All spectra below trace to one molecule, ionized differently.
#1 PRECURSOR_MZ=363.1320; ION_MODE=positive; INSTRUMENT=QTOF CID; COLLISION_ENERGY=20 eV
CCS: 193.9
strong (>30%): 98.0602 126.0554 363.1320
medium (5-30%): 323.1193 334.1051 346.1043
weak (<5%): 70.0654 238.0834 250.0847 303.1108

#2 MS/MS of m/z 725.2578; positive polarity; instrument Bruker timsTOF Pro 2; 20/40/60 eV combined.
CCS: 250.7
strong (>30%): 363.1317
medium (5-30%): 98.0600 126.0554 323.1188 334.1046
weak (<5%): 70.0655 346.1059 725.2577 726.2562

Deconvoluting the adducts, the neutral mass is 362.1247 from 363.1320 as [M+H]+, 362.1253 from 725.2578 as [2M+H]+.
Elemental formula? C19H17F3N2O2. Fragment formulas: from the [2M+H]+ precursor, 363.1317 C19H18F3N2O2+; 334.1046 C18H15F3NO2+; 126.0554 C6H8NO2+; 98.0600 C5H8NO+. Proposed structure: O=C1CCC(C(=O)Nc2ccc(-c3ccccc3)c(C(F)(F)F)c2)CN1.
